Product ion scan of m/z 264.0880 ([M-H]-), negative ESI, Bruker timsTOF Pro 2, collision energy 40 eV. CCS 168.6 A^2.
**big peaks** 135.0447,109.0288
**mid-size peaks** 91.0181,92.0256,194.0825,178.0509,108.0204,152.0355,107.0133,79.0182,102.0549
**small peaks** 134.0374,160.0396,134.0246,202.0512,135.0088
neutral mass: 265.0950
precursor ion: C13H14NO5-
formula: C13H15NO5
smiles: O=C(O)CCCNC(=O)c1cccc2c1OCCO2
